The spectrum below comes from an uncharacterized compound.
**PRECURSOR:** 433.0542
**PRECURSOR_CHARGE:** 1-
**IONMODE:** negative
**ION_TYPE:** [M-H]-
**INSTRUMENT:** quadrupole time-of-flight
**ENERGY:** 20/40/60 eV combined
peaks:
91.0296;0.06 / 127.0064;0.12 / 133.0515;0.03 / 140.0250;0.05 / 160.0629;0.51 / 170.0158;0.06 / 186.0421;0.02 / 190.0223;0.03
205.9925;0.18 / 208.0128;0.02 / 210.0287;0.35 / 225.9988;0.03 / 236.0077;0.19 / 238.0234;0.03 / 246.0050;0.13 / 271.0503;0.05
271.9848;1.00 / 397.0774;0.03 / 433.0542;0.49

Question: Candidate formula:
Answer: C17H10ClF3N8O
Question: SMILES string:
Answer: O=C(Nc1ccc(-n2nccn2)nc1)c1cnn(-c2ncccc2Cl)c1C(F)(F)F
